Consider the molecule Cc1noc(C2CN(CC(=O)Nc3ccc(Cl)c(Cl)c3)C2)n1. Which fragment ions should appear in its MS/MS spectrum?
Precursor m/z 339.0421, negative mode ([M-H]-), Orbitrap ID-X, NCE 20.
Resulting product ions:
109.0404; I=0.03 C5H5N2O-
111.0562; I=0.03 C5H7N2O-
137.0350; I=0.03
159.9724; I=0.13 C6H4Cl2N-
166.0621; I=0.04 C7H8N3O2-
214.9785; I=0.11 C8H5Cl2N2O-
228.9942; I=1.00 C9H7Cl2N2O-
339.0435; I=0.21 C14H13Cl2N4O2-
